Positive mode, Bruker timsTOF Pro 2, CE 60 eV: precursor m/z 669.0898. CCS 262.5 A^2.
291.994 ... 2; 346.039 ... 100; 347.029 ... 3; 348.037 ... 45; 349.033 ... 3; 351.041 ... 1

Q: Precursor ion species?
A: [2M+Na]+
Q: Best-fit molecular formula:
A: C14H14ClN3O2S
